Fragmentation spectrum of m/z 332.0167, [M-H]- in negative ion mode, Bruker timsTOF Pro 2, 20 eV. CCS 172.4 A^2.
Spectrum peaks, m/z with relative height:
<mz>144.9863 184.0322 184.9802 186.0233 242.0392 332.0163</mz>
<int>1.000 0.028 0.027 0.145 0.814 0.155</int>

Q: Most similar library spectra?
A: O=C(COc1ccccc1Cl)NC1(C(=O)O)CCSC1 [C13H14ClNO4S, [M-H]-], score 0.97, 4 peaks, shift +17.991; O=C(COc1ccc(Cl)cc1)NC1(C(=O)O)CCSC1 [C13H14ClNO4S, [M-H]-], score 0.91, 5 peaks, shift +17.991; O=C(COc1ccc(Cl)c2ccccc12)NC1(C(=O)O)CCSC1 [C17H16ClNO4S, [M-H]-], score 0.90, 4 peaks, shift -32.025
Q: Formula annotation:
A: C13H13ClFNO4S
Q: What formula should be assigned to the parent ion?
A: C13H12ClFNO4S-
Q: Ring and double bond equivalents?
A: 7
Q: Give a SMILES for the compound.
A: O=C(COc1ccc(F)cc1Cl)NC1(C(=O)O)CCSC1
